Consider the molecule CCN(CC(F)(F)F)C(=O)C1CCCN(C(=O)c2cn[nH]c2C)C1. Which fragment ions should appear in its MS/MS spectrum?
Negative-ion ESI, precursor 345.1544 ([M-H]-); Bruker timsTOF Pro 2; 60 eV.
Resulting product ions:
81.0463 (100) [C4H5N2-] 83.0512 (28) [C5H7O-] 97.0464 (44) 106.0420 (18) 110.0602 (11) [C6H8NO-] 110.0632 (5) 122.0604 (5) [C7H8NO-] 149.0718 (7) [C8H9N2O-]
